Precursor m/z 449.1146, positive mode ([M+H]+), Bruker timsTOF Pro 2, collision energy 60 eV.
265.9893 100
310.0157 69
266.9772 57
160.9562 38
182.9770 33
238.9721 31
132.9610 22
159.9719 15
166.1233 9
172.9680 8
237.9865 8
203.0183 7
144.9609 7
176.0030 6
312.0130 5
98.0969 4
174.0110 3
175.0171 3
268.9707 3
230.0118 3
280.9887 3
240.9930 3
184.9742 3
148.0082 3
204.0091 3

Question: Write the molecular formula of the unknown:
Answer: C21H22Cl2N4O3
Question: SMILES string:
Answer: CC1(C)CN(C(=O)C2CC2)CCN1C(=O)c1ccc(Oc2cccc(Cl)c2Cl)nn1
